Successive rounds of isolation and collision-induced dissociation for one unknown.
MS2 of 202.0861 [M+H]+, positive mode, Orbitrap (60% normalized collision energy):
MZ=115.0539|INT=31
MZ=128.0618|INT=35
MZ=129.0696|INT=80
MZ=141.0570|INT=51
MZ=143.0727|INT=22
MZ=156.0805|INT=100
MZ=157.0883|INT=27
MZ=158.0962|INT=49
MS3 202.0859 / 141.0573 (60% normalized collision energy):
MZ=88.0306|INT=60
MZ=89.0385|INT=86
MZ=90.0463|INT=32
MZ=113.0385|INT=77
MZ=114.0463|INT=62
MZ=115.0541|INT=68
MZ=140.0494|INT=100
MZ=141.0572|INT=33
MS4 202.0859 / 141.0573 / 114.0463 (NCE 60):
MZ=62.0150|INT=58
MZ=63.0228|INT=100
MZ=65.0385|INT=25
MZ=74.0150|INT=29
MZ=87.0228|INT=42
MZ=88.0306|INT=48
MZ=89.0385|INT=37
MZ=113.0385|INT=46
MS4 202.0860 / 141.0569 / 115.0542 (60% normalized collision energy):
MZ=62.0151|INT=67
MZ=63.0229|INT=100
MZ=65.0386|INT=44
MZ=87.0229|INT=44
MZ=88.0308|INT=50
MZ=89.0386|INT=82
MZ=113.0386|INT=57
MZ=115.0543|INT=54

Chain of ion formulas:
C12H12NO2+, minus C2H5O2 gives C10H7N+, minus CHN gives C9H6+
C12H12NO2+, minus C2H5O2 gives C10H7N+, minus CN gives C9H7+
Write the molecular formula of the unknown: C12H11NO2
What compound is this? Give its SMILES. Cc1ccc2nc(C)c(C(=O)O)cc2c1
